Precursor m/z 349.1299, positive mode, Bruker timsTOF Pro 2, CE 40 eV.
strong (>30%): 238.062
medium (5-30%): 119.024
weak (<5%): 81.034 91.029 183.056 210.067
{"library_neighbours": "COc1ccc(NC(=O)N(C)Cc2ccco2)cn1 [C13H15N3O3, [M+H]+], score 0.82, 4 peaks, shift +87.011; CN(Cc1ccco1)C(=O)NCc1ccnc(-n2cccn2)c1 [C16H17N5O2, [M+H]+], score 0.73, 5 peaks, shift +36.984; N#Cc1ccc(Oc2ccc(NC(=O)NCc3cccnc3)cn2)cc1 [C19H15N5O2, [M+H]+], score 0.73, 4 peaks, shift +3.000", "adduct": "[M+H]+", "neutral_mass": "348.1222", "formula": "C19H16N4O3", "fragments": "238.062 C13H8N3O2+; 119.024 C6H3N2O+; 81.034 C5H5O+", "smiles": "CN(Cc1ccco1)C(=O)Nc1ccc(Oc2cccc(C#N)c2)nc1"}
